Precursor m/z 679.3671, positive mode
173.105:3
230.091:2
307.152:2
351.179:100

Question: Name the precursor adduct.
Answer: [2M+Na]+
Question: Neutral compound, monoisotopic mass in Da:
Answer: 328.1899
Question: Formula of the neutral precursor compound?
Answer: C18H24N4O2
Question: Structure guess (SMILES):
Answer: n1[nH]c2c(c1C(=O)NCCc1ncc(C)cc1C)CC(C)OC2C
Question: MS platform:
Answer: Bruker timsTOF Pro 2
Question: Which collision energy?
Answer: 60 eV
Question: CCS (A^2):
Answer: 265.6
